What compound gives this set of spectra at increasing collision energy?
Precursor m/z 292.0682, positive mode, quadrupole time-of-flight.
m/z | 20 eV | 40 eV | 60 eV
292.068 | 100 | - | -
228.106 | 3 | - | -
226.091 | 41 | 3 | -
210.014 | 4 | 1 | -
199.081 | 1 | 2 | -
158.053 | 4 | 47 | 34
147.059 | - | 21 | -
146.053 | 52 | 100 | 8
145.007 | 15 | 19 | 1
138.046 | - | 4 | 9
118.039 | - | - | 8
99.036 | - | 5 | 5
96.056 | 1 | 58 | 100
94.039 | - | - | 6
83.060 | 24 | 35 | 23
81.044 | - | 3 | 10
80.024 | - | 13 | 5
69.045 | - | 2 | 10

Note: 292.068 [C9H12F2N5O2S+] is the top peak at low CE, replaced by 96.056 [C4H6N3+] once the energy is high.
{"adduct": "[M+H]+", "formula": "C9H11F2N5O2S", "smiles": "Cn1cc(S(=O)(=O)Nc2ccn(CC(F)F)n2)cn1"}
